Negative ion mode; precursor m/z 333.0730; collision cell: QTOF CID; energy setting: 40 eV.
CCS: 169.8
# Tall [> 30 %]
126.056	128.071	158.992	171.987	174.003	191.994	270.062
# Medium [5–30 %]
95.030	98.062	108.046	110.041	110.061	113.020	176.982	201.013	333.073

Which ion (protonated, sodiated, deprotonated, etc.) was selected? [M-H]-. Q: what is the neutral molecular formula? C13H16F2N2O4S. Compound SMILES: NC(=O)C1(CNS(=O)(=O)c2ccc(F)cc2F)CCOCC1.
